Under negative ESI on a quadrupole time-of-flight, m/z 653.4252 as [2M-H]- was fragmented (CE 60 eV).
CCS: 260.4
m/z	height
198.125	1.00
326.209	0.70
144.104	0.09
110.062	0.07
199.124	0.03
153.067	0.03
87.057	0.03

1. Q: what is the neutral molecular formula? C16H29N3O4
2. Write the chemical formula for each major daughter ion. 326.209 C16H28N3O4-, 198.125 C9H16N3O2-, 144.104 C7H14NO2-
3. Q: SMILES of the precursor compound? CCC(CC)(CC(=O)O)NC(=O)C1CCN(C(=O)N(C)C)CC1
